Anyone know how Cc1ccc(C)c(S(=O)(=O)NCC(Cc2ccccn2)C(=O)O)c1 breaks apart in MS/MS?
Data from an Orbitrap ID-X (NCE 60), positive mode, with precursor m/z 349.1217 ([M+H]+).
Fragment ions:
peak 79.0540 / 7
peak 91.0541 / 15 C7H7+
peak 96.0443 / 2
peak 103.0541 / 4 C8H7+
peak 105.0697 / 32 C8H9+
peak 106.0650 / 36 C7H8N+
peak 117.0572 / 16 C8H7N+
peak 118.0650 / 79 C8H8N+
peak 120.0806 / 5 C8H10N+
peak 123.0803 / 9
peak 133.0760 / 2 C8H9N2+
peak 134.0599 / 100 C8H8NO+
peak 146.0599 / 91 C9H8NO+
peak 164.0706 / 17 C9H10NO2+
